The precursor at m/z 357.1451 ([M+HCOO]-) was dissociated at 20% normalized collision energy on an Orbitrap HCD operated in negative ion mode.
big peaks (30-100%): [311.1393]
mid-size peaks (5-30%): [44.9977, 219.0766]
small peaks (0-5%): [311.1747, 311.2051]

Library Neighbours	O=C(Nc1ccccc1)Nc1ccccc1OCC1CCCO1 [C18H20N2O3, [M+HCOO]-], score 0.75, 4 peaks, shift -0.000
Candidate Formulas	C8H18F2N8O3 (-0.3 ppm), C15H24ClF3O (+0.4 ppm), C18H20N2O3 (-1.6 ppm); 19 CHNOPSFCl formulas within 5 ppm
Formula	C18H20N2O3
Precursor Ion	C19H21N2O5-
Smiles	c1(C(=O)NCCOC)cccc(NC(=O)Cc2ccccc2)c1
Name	N-(2-methoxyethyl)-3-[(phenylacetyl)amino]benzamide
